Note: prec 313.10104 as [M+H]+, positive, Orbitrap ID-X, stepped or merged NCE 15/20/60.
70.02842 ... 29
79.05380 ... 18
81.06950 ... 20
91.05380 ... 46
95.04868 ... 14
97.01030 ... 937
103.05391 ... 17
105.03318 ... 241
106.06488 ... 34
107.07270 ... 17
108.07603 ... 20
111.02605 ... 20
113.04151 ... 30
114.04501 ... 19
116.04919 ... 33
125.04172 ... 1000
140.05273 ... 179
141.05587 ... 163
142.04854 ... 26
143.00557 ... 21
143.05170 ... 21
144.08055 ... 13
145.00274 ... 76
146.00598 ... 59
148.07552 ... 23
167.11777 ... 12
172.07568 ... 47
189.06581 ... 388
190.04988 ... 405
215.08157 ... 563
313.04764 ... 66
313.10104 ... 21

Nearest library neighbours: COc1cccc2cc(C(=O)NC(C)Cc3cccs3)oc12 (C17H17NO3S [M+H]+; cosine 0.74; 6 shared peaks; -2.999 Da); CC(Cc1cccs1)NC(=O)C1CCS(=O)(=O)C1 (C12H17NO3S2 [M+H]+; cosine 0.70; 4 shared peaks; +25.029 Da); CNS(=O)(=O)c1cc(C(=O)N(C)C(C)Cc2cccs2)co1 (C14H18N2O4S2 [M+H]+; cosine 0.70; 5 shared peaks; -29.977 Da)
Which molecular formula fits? C17H16N2O2S
Annotation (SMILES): CC(Cc1cccs1)NC(=O)c1cc(-c2ccccc2)on1
